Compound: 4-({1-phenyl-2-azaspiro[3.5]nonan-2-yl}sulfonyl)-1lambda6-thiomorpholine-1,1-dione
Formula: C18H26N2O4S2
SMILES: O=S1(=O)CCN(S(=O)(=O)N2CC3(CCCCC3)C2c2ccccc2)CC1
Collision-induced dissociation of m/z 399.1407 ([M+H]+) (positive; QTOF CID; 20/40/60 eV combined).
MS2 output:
197.9893 : 100 (C4H8NO4S2+)
227.0158 : 40
117.0702 : 14 (C9H9+)
134.0274 : 14 (C4H8NO2S+)
119.0732 : 11 (C8H9N+)
91.0546 : 11 (C7H7+)
201.1509 : 7
143.0853 : 6 (C11H11+)
200.1439 : 6 (C14H18N+)
118.0653 : 6 (C8H8N+)
185.1330 : 6 (C14H17+)
129.0705 : 5 (C10H9+)
